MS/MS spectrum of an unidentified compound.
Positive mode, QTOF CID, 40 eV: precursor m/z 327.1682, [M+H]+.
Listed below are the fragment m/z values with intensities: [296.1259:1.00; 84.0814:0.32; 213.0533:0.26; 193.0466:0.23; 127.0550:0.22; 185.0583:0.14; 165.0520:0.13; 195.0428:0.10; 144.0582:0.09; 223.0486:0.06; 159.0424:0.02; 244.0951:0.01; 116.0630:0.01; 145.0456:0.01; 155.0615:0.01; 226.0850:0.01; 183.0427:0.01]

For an [M+H]+ ion, the uncharged species has mass 327.1682 - 1.0073 = 326.1609 Da.
Candidates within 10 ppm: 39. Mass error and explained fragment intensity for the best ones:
C12H27FN4OS2 -0.3 ppm, 87%
C12H27N2O6P +0.8 ppm, 91%
C17H21F3N2O +1.0 ppm, 97%
C15H18N8O +1.7 ppm, 89%
C11H23FN4O6 +2.3 ppm, 85%
In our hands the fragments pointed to C17H21F3N2O: +1.0 ppm, RDBE 7.
Observed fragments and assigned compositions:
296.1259 C16H17F3NO+, loss of methylamine (CH5N)
213.0533 C11H8F3O+, loss of C6H14N2
195.0428 C11H6F3+, loss of C6H16N2O
193.0466 C11H7F2O+, loss of C6H15FN2
185.0583 C10H8F3+, loss of C7H14N2O
144.0582 C10H8O+, loss of C7H14F3N2
84.0814 C5H10N+, loss of C12H12F3NO
Fragment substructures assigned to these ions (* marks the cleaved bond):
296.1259 *CC1CCCN1C(=O)C1CC1c1ccc(C(F)(F)F)cc1
213.0533 *C(=O)C1CC1c1ccc(C(F)(F)F)cc1
185.0583 *C1CC1c1ccc(C(F)(F)F)cc1
144.0582 *C(=O)C1CC1c1ccc(*)cc1
Everything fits methyl[(1-{2-[4-(trifluoromethyl)phenyl]cyclopropanecarbonyl}pyrrolidin-2-yl)methyl]amine, C17H21F3N2O, SMILES CNCC1CCCN1C(=O)C1CC1c1ccc(C(F)(F)F)cc1.
